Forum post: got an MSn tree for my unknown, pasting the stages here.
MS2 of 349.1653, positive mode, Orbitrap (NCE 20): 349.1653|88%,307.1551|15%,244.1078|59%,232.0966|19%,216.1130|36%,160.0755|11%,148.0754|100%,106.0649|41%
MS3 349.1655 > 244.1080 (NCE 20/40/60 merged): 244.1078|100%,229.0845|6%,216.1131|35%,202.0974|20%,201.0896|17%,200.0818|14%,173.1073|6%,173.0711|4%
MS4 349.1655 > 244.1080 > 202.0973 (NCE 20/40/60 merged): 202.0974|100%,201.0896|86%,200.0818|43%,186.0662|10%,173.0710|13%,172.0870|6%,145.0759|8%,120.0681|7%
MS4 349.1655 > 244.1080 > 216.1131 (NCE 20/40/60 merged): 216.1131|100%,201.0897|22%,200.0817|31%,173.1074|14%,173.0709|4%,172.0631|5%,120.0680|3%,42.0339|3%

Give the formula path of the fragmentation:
C20H21N4O2+ -(C7H7N)-> C13H14N3O2+ -(C2H2O)-> C11H12N3O+
C20H21N4O2+ -(C7H7N)-> C13H14N3O2+ -(CO)-> C12H14N3O+
What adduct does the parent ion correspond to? [M+H]+. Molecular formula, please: C20H20N4O2. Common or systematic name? 4-{5-[3-(dimethylamino)phenyl]-1,2,4-oxadiazol-3-yl}-1-phenylpyrrolidin-2-one. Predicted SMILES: CN(C)c1cccc(-c2nc(C3CC(=O)N(c4ccccc4)C3)no2)c1.
